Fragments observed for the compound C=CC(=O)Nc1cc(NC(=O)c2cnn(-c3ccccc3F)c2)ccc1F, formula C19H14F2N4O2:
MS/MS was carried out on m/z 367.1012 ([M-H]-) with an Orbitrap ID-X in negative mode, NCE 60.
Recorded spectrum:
# Intense (>30%)
50.0032 110.0408 141.0455
